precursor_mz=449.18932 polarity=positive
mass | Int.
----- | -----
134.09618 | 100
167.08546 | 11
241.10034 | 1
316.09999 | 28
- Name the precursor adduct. [M+H]+
- Neutral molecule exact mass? 448.1821
- Which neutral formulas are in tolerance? C26H28N2O3S (0.0 ppm), C17H30FN6O3PS (-0.3 ppm), C22H31ClF2O5 (-1.7 ppm), C23H35ClF2S2 (-3.6 ppm), C23H27ClF2N4O (-4.7 ppm); 102 CHNOPSFCl formulas within 5 ppm
- Predicted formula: C26H28N2O3S
- SMILES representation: O=C(CC(c1ccccc1)c1ccccc1)NCCS(=O)(=O)N1CCc2ccccc2C1
- MS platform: Orbitrap ID-X
- Which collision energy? NCE 15%
